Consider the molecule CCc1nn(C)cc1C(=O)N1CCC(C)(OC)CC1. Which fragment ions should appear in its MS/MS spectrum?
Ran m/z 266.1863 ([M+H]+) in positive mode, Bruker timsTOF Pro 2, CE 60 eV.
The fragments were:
	(67.0426;3)
	(68.0506;8)
	(80.0503;8)
	(82.0296;17)
	(82.0657;11)
	(83.0614;12)
	(84.0454;3)
	(92.0504;26)
	(93.0455;4)
	(94.0533;28)
	(96.0452;5)
	(109.0767;48)
	(119.0611;5)
	(122.0481;36)
	(137.0715;100)
Ion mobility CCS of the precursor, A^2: 165.1
